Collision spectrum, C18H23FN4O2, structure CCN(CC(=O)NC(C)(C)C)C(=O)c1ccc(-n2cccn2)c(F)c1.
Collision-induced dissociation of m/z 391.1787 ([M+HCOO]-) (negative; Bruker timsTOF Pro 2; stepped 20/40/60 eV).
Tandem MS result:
below 5% | 161.0498; 155.0802; 141.0441
5-30% | 217.0655; 345.1829
above 30% of base peak | 246.1051; 345.1738
